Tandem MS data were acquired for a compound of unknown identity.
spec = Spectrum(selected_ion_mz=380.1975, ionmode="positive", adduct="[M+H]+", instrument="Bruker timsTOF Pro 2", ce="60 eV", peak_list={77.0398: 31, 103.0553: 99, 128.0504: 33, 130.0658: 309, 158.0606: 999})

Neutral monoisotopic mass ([M+H]+): 380.1975 - 1.0073 = 379.1902 Da
Formula: C22H25N3O3, +1.7 ppm, RDBE 12 (one of 59 candidates at 10 ppm).
Formulas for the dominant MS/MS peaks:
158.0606 C10H8NO+, loss of C12H18N2O2
130.0658 C9H8N+, loss of C13H18N2O3; indolylmethyl (quinolinium)
128.0504 C9H6N+, loss of C13H20N2O3
77.0398 C6H5+, loss of C16H21N3O3; phenyl
Structural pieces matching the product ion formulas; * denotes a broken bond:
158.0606 *C(=O)c1cn(C)c2ccccc12
130.0658 *c1cn(C)c2ccccc12
128.0504 *c1cn(C)c2ccccc12
The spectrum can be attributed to 2,5-dimethyl-N-[1-(1-methyl-1H-indole-3-carbonyl)piperidin-4-yl]furan-3-carboxamide, C22H25N3O3, Cc1cc(C(=O)NC2CCN(C(=O)c3cn(C)c4ccccc34)CC2)c(C)o1.
